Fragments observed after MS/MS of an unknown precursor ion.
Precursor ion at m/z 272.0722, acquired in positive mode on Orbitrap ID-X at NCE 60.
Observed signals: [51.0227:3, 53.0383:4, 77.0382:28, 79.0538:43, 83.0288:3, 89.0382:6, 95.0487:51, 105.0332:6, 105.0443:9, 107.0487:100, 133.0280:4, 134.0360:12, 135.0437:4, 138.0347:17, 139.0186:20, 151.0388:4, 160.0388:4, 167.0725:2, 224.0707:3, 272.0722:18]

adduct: [M+H]+
neutral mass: 271.0645
fragments: 160.0388 C9H6NO2+, 95.0487 C6H7O+, 77.0382 C6H5+
formula: C15H10FNO3
rdbe: 11
groups: phenol; benzene ring; aryl fluoride
name: Prinaberel
smiles: C=Cc1cc(O)cc2nc(-c3ccc(O)c(F)c3)oc12
